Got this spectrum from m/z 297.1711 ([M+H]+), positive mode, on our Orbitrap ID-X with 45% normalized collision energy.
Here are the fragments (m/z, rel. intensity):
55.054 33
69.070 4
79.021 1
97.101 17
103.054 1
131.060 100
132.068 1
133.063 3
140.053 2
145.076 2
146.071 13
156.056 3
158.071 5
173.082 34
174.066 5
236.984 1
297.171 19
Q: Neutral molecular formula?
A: C17H20N4O
Q: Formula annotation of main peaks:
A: 173.082 C9H9N4+, 131.060 C8H7N2+, 55.054 C4H7+
Q: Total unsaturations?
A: 10
Q: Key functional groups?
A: benzene ring; pyrazole
Q: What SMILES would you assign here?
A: n1cc2ccc(Cc3noc(C4CCCC4(C)C)n3)cc2[nH]1
